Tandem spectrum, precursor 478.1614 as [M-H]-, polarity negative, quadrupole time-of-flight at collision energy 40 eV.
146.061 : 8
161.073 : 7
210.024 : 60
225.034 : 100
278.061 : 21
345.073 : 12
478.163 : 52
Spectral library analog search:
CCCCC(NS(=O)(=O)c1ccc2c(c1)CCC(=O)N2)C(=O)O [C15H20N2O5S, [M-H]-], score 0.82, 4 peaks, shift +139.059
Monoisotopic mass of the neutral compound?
479.1679
Anyone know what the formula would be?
C26H26FN3O3S
Main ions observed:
210.024 C9H8NO3S-, 146.061 C9H8NO-
Tentative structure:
C1CC(=O)Nc2ccc(S(=O)(=O)NC3CN(Cc4ccccc4)CC3c3ccc(F)cc3)cc21
Best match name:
rac-N-[(3R,4S)-1-benzyl-4-(4-fluorophenyl)pyrrolidin-3-yl]-2-oxo-1,2,3,4-tetrahydroquinoline-6-sulfonamide
